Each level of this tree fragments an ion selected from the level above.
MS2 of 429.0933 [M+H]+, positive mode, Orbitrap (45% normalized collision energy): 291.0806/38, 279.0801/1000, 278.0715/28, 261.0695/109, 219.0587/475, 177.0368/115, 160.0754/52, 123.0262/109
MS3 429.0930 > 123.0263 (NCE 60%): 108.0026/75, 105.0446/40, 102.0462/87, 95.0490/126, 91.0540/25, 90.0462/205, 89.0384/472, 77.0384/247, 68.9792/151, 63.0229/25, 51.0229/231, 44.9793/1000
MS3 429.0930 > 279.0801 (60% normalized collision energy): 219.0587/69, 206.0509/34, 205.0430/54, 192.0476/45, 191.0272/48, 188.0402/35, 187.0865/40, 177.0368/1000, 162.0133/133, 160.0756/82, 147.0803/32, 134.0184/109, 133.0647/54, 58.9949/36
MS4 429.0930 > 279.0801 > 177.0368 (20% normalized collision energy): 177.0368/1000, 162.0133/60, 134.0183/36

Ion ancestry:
C21H21N2O4S2+ -(C14H14N2O4S)-> C7H7S+
C21H21N2O4S2+ -(C8H6OS)-> C13H15N2O3S+
{"formula": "C21H20N2O4S2", "smiles": "COc1ccc(-c2nc(NC(=O)CSc3ccccc3)sc2CCC(=O)O)cc1"}
